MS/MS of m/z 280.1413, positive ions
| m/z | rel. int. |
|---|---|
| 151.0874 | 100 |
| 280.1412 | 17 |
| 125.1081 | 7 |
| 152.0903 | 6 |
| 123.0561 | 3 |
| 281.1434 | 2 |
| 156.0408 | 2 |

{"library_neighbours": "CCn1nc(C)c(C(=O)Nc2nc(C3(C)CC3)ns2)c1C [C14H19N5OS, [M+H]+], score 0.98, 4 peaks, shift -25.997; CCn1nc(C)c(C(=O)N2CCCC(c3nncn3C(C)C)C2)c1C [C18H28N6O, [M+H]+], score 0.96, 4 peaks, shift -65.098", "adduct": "[M+H]+", "neutral_mass": "279.1331", "candidate_formulas": "C12H17N5O3 (+3.2 ppm), C7H18ClN9O (+6.2 ppm), C9H21N5O3S (-8.9 ppm); 14 CHNOPSFCl formulas within 10 ppm", "formula": "C12H17N5O3", "fragments": "151.0874 C8H11N2O+, 125.1081 C7H13N2+, 123.0561 C6H7N2O+", "smiles": "CCn1nc(C)c(C(=O)N(C)Cc2noc(O)n2)c1C", "name": "1-ethyl-N-[(5-hydroxy-1,2,4-oxadiazol-3-yl)methyl]-N,3,5-trimethyl-1H-pyrazole-4-carboxamide", "instrument": "Bruker timsTOF Pro 2", "collision_energy": "20 eV", "ccs": "168.0"}
